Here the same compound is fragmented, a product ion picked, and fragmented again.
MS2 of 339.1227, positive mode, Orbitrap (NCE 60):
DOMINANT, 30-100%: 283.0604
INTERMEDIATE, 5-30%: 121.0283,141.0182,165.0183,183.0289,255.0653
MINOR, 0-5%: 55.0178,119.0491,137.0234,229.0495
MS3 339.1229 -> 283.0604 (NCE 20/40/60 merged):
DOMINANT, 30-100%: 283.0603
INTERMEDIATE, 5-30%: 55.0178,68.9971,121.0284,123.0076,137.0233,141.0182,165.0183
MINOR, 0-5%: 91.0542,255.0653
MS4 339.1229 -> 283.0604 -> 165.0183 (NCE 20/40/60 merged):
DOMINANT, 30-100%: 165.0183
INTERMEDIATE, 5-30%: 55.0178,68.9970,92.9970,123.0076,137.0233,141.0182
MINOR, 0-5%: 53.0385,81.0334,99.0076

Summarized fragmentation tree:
C20H19O5+ -(C4H8)-> C16H11O5+
adduct	[M+H]+
formula	C20H18O5
np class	Shikimates and Phenylpropanoids > Isoflavonoids > Isoflavones
name	Wighteone
smiles	CC(C)=CCc1c(O)cc2occ(-c3ccc(O)cc3)c(=O)c2c1O
